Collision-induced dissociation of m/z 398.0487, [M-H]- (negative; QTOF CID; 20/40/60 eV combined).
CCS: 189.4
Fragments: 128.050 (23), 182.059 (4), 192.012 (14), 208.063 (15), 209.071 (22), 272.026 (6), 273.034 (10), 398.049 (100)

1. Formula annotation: C18H14ClN5O2S
2. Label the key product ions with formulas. 192.012 C9H6NO2S-
3. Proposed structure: O=S(=O)(Nc1ncn(Cc2ccc(Cl)cc2)n1)c1cnc2ccccc2c1
4. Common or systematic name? N-{1-[(4-chlorophenyl)methyl]-1H-1,2,4-triazol-3-yl}quinoline-3-sulfonamide
